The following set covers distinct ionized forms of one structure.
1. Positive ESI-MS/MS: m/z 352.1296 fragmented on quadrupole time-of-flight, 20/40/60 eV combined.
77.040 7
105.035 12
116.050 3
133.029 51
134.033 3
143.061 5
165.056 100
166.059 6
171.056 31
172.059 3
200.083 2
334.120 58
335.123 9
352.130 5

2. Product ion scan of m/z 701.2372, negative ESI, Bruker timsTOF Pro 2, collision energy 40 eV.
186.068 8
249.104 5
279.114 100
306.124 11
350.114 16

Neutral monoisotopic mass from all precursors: 351.1223 from 352.1296 as [M+H]+; 351.1222 from 701.2372 as [2M-H]-.
What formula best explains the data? C19H17N3O4. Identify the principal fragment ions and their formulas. from the [M+H]+ precursor, 334.120 C19H16N3O3+; 171.056 C10H7N2O+; 165.056 C9H9O3+; 133.029 C8H5O2+; 105.035 C7H5O+. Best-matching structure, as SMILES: c1cc(C(=O)NCc2ccc(OC)c(C(=O)O)c2)ccc1-n1cccn1. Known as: 2-methoxy-5-({[4-(1H-pyrazol-1-yl)phenyl]formamido}methyl)benzoic acid.
